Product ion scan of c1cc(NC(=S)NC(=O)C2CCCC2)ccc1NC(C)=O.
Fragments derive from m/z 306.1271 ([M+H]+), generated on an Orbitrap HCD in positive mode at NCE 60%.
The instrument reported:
69.0695:999 93.0569:383 109.0756:287 114.0910:482 124.0212:87 151.0321:192 151.0862:415 193.0428:474
